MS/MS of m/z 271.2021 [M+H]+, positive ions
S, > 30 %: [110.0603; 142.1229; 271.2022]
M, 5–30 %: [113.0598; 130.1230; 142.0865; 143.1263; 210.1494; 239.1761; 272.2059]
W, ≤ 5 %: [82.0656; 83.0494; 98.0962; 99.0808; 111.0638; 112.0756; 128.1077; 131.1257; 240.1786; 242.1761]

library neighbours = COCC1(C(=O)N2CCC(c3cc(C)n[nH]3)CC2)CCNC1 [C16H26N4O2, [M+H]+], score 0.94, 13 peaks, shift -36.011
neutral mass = 270.1943
candidate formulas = C14H26N2O3 (+1.8 ppm), C12H23FN6 (-7.4 ppm), C7H23FN8O2 (+7.5 ppm), C14H26F4 (-8.3 ppm)
formula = C14H26N2O3
precursor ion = C14H27N2O3+
fragments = 242.1761 C13H24NO3+, 239.1761 C13H23N2O2+, 210.1494 C12H20NO2+, 142.1229 C8H16NO+, 142.0865 C7H12NO2+, 130.1230 C7H16NO+, 113.0598 C6H9O2+, 110.0603 C6H8NO+
smiles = COCC1(C(=O)N2CCC(C)C(OC)C2)CCNC1
instrument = Bruker timsTOF Pro 2
collision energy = 20 eV
ccs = 164.2
